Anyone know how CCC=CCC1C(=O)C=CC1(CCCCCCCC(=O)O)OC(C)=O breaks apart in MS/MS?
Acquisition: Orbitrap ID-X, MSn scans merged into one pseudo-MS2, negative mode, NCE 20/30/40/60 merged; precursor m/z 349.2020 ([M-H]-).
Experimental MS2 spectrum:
tall (over 30%): 179.1440 [C12H19O-]	191.1438 [C13H19O-]	245.1901 [C17H25O-]	289.1797 [C18H25O3-]	305.2106 [C19H29O3-]. medium (5 to 30%): 59.0136 [C2H3O2-]	307.1901 [C18H27O4-]	331.1897 [C20H27O4-].
